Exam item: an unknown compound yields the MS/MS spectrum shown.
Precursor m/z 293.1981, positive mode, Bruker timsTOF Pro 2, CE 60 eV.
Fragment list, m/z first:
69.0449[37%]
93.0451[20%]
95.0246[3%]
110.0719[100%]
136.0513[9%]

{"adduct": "[M+H]+", "neutral_mass": "292.1899", "fragments": "110.0719 C5H8N3+, 93.0451 C5H5N2+, 69.0449 C3H5N2+", "formula": "C15H24N4O2", "groups": "urea; pyrimidine", "smiles": "Cc1nccc(NC(=O)NCC2CCOC2C(C)(C)C)n1"}
